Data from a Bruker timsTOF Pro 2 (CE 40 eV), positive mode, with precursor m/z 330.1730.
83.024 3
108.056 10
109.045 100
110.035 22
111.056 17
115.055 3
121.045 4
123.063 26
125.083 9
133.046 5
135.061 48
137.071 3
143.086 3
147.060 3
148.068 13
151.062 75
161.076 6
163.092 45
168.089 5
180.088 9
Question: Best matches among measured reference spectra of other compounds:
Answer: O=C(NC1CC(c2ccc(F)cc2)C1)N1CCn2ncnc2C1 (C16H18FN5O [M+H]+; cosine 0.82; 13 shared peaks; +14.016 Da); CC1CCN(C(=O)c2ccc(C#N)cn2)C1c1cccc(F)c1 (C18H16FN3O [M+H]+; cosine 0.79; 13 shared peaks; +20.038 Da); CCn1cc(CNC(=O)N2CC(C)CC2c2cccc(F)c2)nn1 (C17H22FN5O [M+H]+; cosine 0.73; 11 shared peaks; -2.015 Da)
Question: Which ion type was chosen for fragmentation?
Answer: [M+H]+
Question: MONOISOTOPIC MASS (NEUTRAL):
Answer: 329.1652
Question: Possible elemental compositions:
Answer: C17H20FN5O (+1.6 ppm), C12H20F5N5 (+5.6 ppm), C10H25FN5O4P (+8.8 ppm); 35 CHNOPSFCl formulas within 10 ppm
Question: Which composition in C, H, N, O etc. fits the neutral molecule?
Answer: C17H20FN5O
Question: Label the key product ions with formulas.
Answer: 180.088 C7H10N5O+, 163.092 C11H12F+, 161.076 C11H10F+, 151.062 C6H7N4O+, 148.068 C10H9F+, 135.061 C9H8F+, 111.056 C5H7N2O+, 109.045 C7H6F+
Question: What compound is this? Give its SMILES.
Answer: O=C(NCC1(Cc2ccc(F)cc2)CC1)N1CCn2ncnc2C1
